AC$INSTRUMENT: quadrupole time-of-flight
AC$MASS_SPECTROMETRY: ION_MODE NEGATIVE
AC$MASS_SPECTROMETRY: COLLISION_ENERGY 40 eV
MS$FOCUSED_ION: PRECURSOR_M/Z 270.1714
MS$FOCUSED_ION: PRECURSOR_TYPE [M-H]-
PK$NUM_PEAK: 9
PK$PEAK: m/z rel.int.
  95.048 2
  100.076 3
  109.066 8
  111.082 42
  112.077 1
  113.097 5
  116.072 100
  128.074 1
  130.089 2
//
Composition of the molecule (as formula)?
C14H25NO4
Compound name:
3-methyl-2-{2-[(3-methylcyclohexyl)oxy]acetamido}butanoic acid
What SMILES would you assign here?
CC1CCCC(OCC(=O)NC(C(=O)O)C(C)C)C1
